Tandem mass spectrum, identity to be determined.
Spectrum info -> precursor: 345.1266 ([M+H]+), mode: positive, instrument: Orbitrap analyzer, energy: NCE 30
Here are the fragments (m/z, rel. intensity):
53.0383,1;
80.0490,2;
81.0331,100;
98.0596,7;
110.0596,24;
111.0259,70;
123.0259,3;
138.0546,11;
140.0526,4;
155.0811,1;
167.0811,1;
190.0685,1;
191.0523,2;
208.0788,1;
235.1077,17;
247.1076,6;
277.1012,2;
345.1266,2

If [M+H]+ is correct, the neutral compound is 345.1266 - 1.0073 = 344.1193 Da.
Neutral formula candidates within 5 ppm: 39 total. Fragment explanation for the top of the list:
C18H20N2O3S -0.4 ppm, 100%
C9H22FN6O3PS -0.7 ppm, 100%
C13H20F4N2O2S +3.4 ppm, 97%
C15H21FN2O4S -3.7 ppm, 100%
C11H17FN8O2S +4.1 ppm, 99%
Result: C18H20N2O3S (-0.4 ppm, RDBE 10). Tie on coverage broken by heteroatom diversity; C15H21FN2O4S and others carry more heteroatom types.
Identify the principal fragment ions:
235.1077 C12H15N2O3+, loss of C6H6S
138.0546 C7H8NO2+, loss of C11H13NOS
111.0259 C6H7S+, loss of C12H14N2O3
110.0596 C6H8NO+, loss of C12H13NO2S
81.0331 C5H5O+, loss of C13H16N2O2S
Substructures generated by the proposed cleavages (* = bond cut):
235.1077 *N(Cc1ccoc1)C(=O)Cc1c(C)noc1C
138.0546 *C(=O)Cc1c(C)noc1C
111.0259 *CCc1cccs1
110.0596 *Cc1c(C)noc1C
It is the C18H20N2O3S compound drawn as c1(CN(CCc2cccs2)C(=O)Cc2c(C)noc2C)ccoc1.
